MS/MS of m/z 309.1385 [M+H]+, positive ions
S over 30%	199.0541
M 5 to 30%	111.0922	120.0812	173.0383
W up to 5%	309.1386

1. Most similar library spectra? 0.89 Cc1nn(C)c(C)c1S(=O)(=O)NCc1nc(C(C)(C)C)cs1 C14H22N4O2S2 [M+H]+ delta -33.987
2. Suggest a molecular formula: C14H20N4O2S
3. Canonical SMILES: CCC(NS(=O)(=O)c1c(C)nn(C)c1C)c1ccccn1
4. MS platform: Bruker timsTOF Pro 2
5. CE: 20 eV
6. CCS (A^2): 169.1
